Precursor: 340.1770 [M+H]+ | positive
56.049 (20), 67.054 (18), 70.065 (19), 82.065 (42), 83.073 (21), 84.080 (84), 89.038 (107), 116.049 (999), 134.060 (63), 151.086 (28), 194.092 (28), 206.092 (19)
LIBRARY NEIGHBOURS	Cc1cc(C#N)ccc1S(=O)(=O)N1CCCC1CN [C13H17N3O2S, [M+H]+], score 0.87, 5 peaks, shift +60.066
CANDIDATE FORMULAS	C18H21N5O2 (+0.6 ppm), C12H27Cl2N7 (-2.3 ppm), C16H26N3O3P (-4.3 ppm), C13H21F4N5O (+4.4 ppm), C17H26ClN3O2 (-4.8 ppm); 17 CHNOPSFCl formulas within 5 ppm
FORMULA	C18H21N5O2
FRAGMENTS	116.049 C8H6N+; 89.038 C7H5+; 84.080 C5H10N+; 82.065 C5H8N+
CLASS	Benzonitriles
SMILES	Cn1c(=O)cc(N2CCCC(N)C2)n(Cc2ccccc2C#N)c1=O
NAME	Alogliptin
INSTRUMENT	Orbitrap ID-X
COLLISION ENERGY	NCE 60%
